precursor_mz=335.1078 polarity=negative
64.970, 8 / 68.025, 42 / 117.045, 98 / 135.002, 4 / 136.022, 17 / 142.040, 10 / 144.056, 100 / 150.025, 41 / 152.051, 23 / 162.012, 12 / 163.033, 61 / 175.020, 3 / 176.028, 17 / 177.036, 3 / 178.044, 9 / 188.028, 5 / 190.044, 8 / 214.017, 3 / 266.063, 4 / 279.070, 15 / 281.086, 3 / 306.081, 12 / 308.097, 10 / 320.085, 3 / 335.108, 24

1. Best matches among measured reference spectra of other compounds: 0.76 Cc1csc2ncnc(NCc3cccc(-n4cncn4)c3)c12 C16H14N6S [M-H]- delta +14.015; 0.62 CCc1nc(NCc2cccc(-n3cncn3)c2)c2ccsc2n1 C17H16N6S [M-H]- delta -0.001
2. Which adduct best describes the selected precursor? [M-H]-
3. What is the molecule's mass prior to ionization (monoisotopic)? 336.1157
4. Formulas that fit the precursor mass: C12H23ClF2O6 (-0.1 ppm), C24H16O2 (+0.1 ppm), C17H16N6S (-1.9 ppm), C14H25O5PS (-2.8 ppm), C9H15ClF2N10 (+3.9 ppm); 38 CHNOPSFCl formulas within 5 ppm
5. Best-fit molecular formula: C17H16N6S
6. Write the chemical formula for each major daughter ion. 176.028 C8H6N3S-, 163.033 C8H7N2S-, 150.025 C7H6N2S-, 144.056 C8H6N3-, 68.025 C2H2N3-
7. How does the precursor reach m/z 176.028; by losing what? C9H9N3
8. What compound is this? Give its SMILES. CCc1cc2c(NCc3ccc(-n4cncn4)cc3)ncnc2s1
9. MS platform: Orbitrap ID-X
10. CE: NCE 45
